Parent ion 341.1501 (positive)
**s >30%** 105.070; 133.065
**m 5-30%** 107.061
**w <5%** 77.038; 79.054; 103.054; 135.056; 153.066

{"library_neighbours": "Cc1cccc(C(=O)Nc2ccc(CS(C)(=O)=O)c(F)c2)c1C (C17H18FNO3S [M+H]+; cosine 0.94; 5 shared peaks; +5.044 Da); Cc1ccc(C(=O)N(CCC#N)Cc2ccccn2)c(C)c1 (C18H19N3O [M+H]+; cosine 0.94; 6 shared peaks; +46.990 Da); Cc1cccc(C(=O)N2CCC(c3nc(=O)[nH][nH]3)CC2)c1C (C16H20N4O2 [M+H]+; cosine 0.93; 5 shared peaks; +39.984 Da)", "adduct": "[M+H]+", "candidate_formulas": "C19H20N2O4 (+1.5 ppm), C19H21ClN4 (-7.8 ppm), C8H21F4N6O2P (+8.4 ppm); 63 CHNOPSFCl formulas within 10 ppm", "formula": "C19H20N2O4", "diagnostic_ions": "77.038 = phenyl", "smiles": "CCOC(=O)Nc1ccc(NC(=O)C2CCOc3ccccc32)cc1", "instrument": "Bruker timsTOF Pro 2", "collision_energy": "40 eV", "ccs": "188.2"}
